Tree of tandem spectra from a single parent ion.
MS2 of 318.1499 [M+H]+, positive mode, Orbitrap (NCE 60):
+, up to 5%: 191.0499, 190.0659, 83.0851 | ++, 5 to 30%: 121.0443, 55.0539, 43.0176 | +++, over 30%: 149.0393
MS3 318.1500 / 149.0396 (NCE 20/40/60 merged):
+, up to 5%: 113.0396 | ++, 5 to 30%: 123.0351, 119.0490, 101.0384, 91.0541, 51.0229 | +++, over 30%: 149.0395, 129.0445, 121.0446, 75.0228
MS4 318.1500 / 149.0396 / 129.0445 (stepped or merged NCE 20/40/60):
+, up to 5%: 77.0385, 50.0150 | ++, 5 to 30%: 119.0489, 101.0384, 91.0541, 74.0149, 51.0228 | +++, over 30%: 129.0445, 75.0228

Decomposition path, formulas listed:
C18H21FNO3+, minus C9H15NO2 gives C9H6FO+
formula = C18H20FNO3
name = 4-acetyl-1-cyclohexyl-5-(4-fluorophenyl)-3-hydroxy-1,5-dihydro-2H-pyrrol-2-one
smiles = CC(=O)C1=C(O)C(=O)N(C2CCCCC2)C1c1ccc(F)cc1
